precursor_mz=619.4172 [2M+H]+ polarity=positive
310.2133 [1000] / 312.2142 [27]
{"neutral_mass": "309.2052", "formula": "C16H27N3O3", "precursor_ion": "C32H55N6O6+", "fragments": "310.2133 C16H28N3O3+", "smiles": "CCC(CC)c1cc(CNC(=O)NC2CCCCC2O)on1", "instrument": "Bruker timsTOF Pro 2", "collision_energy": "20 eV", "ccs": "243.9"}
